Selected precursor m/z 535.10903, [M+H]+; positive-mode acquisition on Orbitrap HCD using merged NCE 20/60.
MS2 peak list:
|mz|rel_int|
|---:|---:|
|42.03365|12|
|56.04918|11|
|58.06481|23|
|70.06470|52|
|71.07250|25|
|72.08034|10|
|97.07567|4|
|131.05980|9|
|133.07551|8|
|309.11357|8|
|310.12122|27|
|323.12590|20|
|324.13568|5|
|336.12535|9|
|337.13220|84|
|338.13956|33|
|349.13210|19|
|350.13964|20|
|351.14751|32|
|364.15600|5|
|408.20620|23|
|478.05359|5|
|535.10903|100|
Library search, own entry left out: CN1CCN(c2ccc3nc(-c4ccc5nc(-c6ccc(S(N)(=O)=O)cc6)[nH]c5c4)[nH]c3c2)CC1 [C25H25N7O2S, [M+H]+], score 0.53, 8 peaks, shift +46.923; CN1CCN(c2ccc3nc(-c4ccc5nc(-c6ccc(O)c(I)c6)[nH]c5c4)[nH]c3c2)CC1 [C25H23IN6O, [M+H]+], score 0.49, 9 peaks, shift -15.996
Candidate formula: C25H23IN6
Label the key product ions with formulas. 351.14751 C22H17N5+, 338.13956 C21H16N5+, 337.13220 C21H15N5+, 310.12122 C20H14N4+, 70.06470 C4H8N+
Identify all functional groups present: tertiary amine, aniline nitrogen, benzene ring, piperazine, imidazole
What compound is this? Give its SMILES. CN1CCN(c2ccc3nc(-c4ccc5nc(-c6ccccc6I)[nH]c5c4)[nH]c3c2)CC1
Known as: ortho-iodoHoechst 33258
